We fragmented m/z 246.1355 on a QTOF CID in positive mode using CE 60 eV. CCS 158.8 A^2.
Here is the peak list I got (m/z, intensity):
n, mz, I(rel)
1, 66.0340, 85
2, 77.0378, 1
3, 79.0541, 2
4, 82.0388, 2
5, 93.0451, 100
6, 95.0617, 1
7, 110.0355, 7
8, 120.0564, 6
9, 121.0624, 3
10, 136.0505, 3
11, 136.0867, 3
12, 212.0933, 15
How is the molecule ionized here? [M+H]+
Looking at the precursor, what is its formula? C12H16N5O+
MS2 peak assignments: 212.0933 C11H10N5+, 136.0505 C6H6N3O+, 120.0564 C6H6N3+, 110.0355 C4H4N3O+, 93.0451 C5H5N2+
Looking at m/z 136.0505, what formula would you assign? C6H6N3O+
Top-ranked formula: C12H15N5O
Anyone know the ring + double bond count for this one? 8
What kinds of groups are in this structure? amide, pyrazole
Canonical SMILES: Cc1cnc(C(=O)Nc2cc(C(C)C)n[nH]2)cn1
